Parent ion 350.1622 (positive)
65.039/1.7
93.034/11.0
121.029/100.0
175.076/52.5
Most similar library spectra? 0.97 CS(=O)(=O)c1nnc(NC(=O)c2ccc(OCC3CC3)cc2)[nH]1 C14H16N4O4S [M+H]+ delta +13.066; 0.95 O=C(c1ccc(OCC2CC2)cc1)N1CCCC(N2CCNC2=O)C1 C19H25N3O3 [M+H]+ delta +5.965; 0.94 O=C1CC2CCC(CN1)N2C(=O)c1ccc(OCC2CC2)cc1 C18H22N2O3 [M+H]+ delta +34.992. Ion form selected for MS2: [M+H]+. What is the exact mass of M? 349.1539. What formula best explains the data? C19H19N5O2. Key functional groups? amide; benzene ring; pyrazole. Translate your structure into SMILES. Cc1ccc(-n2nccc2NC(=O)c2ccc(OCC3CC3)cc2)nn1. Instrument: Bruker timsTOF Pro 2. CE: stepped 20/40/60 eV. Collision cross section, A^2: 190.6.
